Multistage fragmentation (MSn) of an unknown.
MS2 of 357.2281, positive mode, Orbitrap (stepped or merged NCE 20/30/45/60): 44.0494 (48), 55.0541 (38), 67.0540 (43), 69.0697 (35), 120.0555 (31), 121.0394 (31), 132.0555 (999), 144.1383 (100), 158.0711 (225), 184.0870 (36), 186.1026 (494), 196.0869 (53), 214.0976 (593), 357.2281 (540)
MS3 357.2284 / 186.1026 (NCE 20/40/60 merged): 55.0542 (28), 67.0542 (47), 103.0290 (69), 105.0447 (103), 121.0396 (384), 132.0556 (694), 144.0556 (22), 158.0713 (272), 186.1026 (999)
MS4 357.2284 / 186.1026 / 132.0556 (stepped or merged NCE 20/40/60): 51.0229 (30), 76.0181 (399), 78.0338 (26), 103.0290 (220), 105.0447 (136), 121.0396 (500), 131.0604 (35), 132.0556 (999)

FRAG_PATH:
C20H29N4O2+, minus C9H17NO2 gives C11H12N3+, minus C4H6 gives C7H6N3+
adduct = [M+H]+
formula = C20H28N4O2
smiles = CC(C)C1CN(C(=O)C2CCN(c3ccc(C#N)cn3)CC2)CCCO1
